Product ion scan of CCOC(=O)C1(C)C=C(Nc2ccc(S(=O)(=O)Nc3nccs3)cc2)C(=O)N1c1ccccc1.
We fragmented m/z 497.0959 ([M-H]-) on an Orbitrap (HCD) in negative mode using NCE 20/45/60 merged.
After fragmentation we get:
DOMINANT (above 30% of base peak): 97.994, 497.094 [C23H21N4O5S2-], 309.069, 232.096, 289.096, 142.065 | INTERMEDIATE (5-30%): 261.101, 170.060, 251.024, 186.055, 351.133, 280.064 [C13H14NO4S-], 305.092, 263.117, 277.097, 399.100, 258.045, 158.060, 144.081, 222.021
